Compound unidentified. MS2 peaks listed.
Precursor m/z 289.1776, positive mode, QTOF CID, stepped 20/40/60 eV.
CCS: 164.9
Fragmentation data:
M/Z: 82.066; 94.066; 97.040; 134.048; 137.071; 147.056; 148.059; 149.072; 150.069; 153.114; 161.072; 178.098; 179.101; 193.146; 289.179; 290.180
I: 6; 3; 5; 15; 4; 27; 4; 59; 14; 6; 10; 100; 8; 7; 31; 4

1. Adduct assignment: [M+H]+
2. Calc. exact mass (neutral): 288.1699
3. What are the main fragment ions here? 193.146 C10H17N4+; 178.098 C9H12N3O+; 161.072 C9H9N2O+; 149.072 C8H9N2O+; 147.056 C8H7N2O+
4. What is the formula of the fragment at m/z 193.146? C10H17N4+
5. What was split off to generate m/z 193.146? C4H4N2O
6. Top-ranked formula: C14H20N6O
7. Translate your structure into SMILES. CC(C)n1ncnc1CN1CCCC1c1ccc(O)nn1
